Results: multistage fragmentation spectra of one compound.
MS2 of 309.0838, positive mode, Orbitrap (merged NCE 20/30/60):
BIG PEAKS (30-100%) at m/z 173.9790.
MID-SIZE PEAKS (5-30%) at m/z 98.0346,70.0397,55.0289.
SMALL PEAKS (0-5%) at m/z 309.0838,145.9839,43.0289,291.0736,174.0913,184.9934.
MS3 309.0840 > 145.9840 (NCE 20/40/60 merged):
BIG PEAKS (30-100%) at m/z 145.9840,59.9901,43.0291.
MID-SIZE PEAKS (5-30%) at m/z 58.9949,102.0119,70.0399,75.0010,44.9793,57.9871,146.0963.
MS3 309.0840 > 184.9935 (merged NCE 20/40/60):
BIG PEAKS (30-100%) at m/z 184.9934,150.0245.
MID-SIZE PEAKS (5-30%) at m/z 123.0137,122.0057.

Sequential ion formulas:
C13H17N4OS2+ -(C10H13NO)-> C3H4N3S2+
- What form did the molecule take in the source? [M+H]+
- MolecularFormula: C13H16N4OS2
- Candidate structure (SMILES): CCc1cccc(C)c1NC(=O)CSc1nnc(N)s1
- Known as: 2-[(5-amino-1,3,4-thiadiazol-2-yl)sulfanyl]-N-(2-ethyl-6-methylphenyl)acetamide
